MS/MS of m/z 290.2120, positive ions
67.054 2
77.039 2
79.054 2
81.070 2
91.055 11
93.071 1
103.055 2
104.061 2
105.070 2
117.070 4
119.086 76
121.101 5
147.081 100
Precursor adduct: [M+H]+. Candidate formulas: C18H27NO2 (+1.9 ppm), C15H28FNO3 (-2.1 ppm), C13H28ClN5 (+4.8 ppm); 6 CHNOPSFCl formulas within 10 ppm. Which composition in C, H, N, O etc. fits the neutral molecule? C18H27NO2. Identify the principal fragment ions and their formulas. 147.081 C10H11O+, 121.101 C9H13+, 119.086 C9H11+, 117.070 C9H9+, 91.055 C7H7+. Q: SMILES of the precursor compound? Cc1cc(C)c(C(=O)NCCC2CCOC(C)C2)c(C)c1. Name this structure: 2,4,6-trimethyl-N-[2-(2-methyloxan-4-yl)ethyl]benzamide. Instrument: Bruker timsTOF Pro 2. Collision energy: 40 eV. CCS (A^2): 176.1.
